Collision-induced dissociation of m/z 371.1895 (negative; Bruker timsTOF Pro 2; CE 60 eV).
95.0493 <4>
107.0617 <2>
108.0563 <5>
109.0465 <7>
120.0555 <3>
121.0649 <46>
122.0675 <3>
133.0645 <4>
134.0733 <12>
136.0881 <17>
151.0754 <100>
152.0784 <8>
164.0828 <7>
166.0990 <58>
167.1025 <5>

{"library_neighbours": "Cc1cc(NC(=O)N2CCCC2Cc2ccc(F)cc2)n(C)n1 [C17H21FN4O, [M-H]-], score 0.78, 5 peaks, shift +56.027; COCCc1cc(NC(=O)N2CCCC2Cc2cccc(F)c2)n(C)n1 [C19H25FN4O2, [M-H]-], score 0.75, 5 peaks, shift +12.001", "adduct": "[M-H]-", "formula": "C20H25FN4O2", "fragments": "166.0990 C8H12N3O-; 164.0828 C8H10N3O-; 136.0881 C7H10N3-; 109.0465 C7H6F-; 108.0563 C5H6N3-", "groups": "urea, benzene ring, pyrrolidine, pyrazole, aryl fluoride", "smiles": "O=C(Nc1cc(C2CCCO2)nn1C)N1CCCC1Cc1cccc(F)c1"}
